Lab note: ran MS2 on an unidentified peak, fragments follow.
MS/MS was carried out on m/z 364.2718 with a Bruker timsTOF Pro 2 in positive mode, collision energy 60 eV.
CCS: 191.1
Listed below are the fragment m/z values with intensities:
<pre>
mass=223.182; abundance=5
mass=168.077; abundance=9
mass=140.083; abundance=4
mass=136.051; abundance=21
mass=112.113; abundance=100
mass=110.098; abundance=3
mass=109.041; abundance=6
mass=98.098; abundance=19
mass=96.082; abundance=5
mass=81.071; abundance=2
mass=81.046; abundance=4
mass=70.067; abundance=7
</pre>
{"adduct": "[M+H]+", "formula": "C19H33N5O2", "smiles": "C1CN(CC2CCCN(C(=O)Nc3cnn(CCOC)c3)C2)CCC1C"}
